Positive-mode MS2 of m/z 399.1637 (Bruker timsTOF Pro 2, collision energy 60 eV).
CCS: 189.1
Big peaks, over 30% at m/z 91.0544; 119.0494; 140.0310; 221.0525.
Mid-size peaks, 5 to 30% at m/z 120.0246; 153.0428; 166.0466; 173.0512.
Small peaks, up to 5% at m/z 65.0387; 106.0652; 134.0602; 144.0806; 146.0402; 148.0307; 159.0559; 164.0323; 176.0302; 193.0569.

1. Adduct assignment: [M+H]+
2. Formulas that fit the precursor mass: C25H28Cl2 (-1.0 ppm), C21H20F2N4O2 (+2.5 ppm), C15H22F4N4O4 (-3.3 ppm); 132 CHNOPSFCl formulas within 10 ppm
3. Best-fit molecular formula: C21H20F2N4O2
4. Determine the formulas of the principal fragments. 221.0525 C11H7F2N2O+, 173.0512 C10H6FN2+, 153.0428 C10H5N2+, 119.0494 C8H7O+, 91.0544 C7H7+
5. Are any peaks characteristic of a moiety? 91.0544 = benzyl/tropylium
6. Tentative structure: c1(C(=O)NCc2cccc(C(=O)NCC)c2)nn(-c2c(F)cccc2F)cc1C
7. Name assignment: 1-(2,6-difluorophenyl)-N-{[3-(ethylcarbamoyl)phenyl]methyl}-4-methyl-1H-pyrazole-3-carboxamide
